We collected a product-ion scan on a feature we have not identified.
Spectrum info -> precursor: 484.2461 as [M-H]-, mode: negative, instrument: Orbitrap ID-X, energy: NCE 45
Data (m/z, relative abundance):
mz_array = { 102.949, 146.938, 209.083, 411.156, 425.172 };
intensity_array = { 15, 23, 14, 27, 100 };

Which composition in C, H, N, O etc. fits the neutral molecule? C27H31N7O2. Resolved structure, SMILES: O=C(C=C)Nc1cc(Nc2nccc(-c3c[nH]c4ccccc34)n2)c(OC)cc1N(C)CCN(C)C.
